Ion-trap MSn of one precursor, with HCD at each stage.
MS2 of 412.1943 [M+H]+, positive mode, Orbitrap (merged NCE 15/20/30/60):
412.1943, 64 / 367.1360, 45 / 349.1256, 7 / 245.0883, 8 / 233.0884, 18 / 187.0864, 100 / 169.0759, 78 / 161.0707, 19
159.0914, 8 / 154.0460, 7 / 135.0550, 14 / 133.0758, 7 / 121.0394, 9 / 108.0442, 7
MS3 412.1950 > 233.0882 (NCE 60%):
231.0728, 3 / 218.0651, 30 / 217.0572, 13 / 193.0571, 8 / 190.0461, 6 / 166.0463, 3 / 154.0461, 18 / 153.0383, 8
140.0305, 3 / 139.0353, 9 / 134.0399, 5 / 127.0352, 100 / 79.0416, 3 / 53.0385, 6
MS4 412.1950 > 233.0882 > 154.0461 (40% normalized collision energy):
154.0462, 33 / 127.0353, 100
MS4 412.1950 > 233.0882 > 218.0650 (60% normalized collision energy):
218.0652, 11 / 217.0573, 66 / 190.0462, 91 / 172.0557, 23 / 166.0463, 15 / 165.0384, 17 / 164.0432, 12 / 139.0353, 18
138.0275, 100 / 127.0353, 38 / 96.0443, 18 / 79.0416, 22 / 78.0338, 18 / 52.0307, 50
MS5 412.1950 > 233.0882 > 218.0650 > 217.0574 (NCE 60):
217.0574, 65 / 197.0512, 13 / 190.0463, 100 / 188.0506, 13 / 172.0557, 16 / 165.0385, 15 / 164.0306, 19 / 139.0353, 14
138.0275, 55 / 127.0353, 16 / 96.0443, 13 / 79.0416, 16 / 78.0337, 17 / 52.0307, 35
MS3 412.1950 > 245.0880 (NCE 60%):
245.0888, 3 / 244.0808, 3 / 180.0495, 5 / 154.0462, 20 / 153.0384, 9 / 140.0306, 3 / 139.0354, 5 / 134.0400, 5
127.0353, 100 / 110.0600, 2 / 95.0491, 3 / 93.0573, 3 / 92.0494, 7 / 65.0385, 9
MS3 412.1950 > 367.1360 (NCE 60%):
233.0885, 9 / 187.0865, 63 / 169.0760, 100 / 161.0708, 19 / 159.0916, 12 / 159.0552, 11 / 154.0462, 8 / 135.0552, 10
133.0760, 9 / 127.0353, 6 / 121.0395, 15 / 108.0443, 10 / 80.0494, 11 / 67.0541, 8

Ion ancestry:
C22H24F2N5O+ -(C9H13N3O)-> C13H11F2N2+ -(CH3)-> C12H8F2N2+ -(H)-> C12H7F2N2+
C22H24F2N5O+ -(C8H13N3O)-> C14H11F2N2+
C22H24F2N5O+ -(C2H7N)-> C20H17F2N4O+
1. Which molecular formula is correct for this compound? C22H23F2N5O
2. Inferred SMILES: CN(C)C(=O)c1cccnc1N1CCC(c2ncc(-c3ccc(F)c(F)c3)[nH]2)CC1
